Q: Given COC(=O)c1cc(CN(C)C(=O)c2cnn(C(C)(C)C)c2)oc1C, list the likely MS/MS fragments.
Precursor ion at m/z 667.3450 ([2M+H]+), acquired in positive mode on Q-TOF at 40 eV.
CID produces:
334.176 (224) [C17H24N3O4+]
284.103 (451) [C15H14N3O3+]
194.130 (231) [C10H16N3O+]
182.129 (155) [C9H16N3O+]
153.055 (381) [C8H9O3+]
151.087 (999) [C8H11N2O+]
138.067 (53) [C6H8N3O+]
95.024 (80) [C4H3N2O+]
